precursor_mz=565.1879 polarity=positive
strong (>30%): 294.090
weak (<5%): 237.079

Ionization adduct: [2M+Na]+. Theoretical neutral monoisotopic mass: 271.0991. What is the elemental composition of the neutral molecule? C11H17N3O3S. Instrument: Bruker timsTOF Pro 2. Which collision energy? 60 eV. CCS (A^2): 226.6.
